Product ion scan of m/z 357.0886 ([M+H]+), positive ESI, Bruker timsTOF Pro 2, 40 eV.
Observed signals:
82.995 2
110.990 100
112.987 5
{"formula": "C16H15F3N2O2S", "smiles": "O=C(Nc1cc(C(F)(F)F)ccc1N1CCOCC1)c1cccs1"}
